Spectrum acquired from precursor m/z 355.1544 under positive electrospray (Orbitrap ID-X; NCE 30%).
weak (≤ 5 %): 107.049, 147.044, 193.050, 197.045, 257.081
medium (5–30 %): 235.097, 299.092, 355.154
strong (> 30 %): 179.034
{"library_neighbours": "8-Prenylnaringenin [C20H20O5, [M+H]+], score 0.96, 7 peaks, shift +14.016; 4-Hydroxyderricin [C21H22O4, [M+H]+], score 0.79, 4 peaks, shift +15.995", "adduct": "[M+H]+", "candidate_formulas": "C17H18F4N4 (+1.0 ppm), C21H22O5 (+1.1 ppm), C16H25F3O3S (-1.5 ppm), C16H23ClN4O3 (+3.5 ppm), C22H23FOS (+5.0 ppm); 32 CHNOPSFCl formulas within 5 ppm", "formula": "C21H22O5", "precursor_ion": "C21H23O5+", "fragments": "299.092 C17H15O5+, 235.097 C13H15O4+, 179.034 C9H7O4+", "np_class": "Shikimates and Phenylpropanoids / Flavonoids", "groups": "ketone; phenol; methoxy; benzene ring; prenyl", "smiles": "COc1cc(O)c(CC=C(C)C)c2c1C(=O)CC(c1ccc(O)cc1)O2", "name": "Isoxanthohumol(Sophora)", "reported_from": "Humulus lupulus, Sophora flavescens, Megaselia flavescens"}
